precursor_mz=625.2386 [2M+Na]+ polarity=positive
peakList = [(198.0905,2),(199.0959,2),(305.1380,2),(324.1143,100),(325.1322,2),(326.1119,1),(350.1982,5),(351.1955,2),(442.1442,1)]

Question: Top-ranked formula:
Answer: C16H19N3OS
Question: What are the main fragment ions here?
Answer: 324.1143 C16H19N3NaOS+
Question: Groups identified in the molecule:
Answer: amide; pyridine; piperidine; thiazole
Question: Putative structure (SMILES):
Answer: Cc1ncc(C(=O)N2CCC(Cc3ccccn3)CC2)s1
Question: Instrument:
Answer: Bruker timsTOF Pro 2
Question: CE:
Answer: stepped 20/40/60 eV
Question: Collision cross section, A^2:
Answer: 251.3
